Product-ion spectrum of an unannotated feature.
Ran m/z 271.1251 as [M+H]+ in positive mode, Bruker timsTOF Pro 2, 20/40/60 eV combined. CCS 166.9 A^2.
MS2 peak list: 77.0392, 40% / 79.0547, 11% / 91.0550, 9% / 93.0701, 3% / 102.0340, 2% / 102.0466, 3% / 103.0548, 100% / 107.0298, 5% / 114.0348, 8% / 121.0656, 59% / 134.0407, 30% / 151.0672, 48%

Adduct [M+H]+ -> M = 271.1251 - 1.0073 = 270.1178 Da
Of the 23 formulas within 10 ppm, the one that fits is C16H15FN2O (+3.6 ppm, RDBE 10).
Formulas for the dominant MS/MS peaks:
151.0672 C8H8FN2+, loss of C8H8O
134.0407 C8H5FN+, loss of C8H11NO
121.0656 C8H9O+, loss of C8H7FN2
107.0298 C7H4F+, loss of C9H12N2O
79.0547 C6H7+, loss of C10H9FN2O
Substructures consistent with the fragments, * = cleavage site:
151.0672 *NCc1ccc(F)c(C#N)c1
134.0407 *Cc1ccc(F)c(C#N)c1
121.0656 *C(CO)c1ccccc1
107.0298 *Cc1ccc(F)c(*)c1
Spectrum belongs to 2-fluoro-5-({[(1S)-2-hydroxy-1-phenylethyl]amino}methyl)benzonitrile (C16H15FN2O); structure given as N#Cc1cc(CNC(CO)c2ccccc2)ccc1F.
